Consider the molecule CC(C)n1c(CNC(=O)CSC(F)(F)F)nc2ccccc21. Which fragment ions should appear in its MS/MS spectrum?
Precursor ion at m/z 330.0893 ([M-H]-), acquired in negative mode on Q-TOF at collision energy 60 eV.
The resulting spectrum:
Mz 68.9962 rel 22 assignment CF3-
Mz 74.9714 rel 31 assignment C2FS-
Mz 94.9760 rel 3 assignment C2HF2S-
Mz 100.9684 rel 100 assignment CF3S-
Mz 117.0458 rel 17 assignment C7H5N2-
